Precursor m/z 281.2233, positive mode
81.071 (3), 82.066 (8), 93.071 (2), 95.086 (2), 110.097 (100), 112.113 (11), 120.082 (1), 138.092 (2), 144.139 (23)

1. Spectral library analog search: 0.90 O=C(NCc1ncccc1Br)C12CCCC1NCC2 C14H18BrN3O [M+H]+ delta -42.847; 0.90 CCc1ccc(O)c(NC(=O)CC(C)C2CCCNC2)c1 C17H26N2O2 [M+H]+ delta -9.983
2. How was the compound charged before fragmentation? [M+H]+
3. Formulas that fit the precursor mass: C9H28N8S (+0.9 ppm), C16H28N2O2 (+3.4 ppm), C11H29ClN6 (+6.4 ppm), C9H25FN8O (+8.9 ppm), C11H26F2N6 (-9.6 ppm); 6 CHNOPSFCl formulas within 10 ppm
4. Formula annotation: C16H28N2O2
5. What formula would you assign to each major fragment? 144.139 C8H18NO+, 112.113 C7H14N+, 110.097 C7H12N+, 82.066 C5H8N+, 81.071 C6H9+
6. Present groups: amide; methoxy; secondary amine; piperidine; pyrrolidine
7. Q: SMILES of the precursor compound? COCCC1CCN(C(=O)C23CCCC2NCC3)CC1
8. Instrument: Bruker timsTOF Pro 2
9. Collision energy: 40 eV
10. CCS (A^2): 174.1
